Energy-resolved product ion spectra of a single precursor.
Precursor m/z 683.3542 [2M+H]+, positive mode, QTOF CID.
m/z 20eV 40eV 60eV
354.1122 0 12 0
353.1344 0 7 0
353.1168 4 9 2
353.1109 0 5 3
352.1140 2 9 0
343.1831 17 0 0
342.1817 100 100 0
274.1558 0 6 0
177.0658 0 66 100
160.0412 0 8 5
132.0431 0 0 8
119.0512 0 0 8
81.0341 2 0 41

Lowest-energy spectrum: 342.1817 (C19H24N3O3+) on top. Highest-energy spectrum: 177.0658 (C9H9N2O2+) on top.
{"fragments": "342.1817 C19H24N3O3+; 177.0658 C9H9N2O2+; 81.0341 C5H5O+", "formula": "C19H23N3O3", "smiles": "NC(=O)NCc1ccc(C(=O)N(Cc2ccco2)C2CCCC2)cc1"}
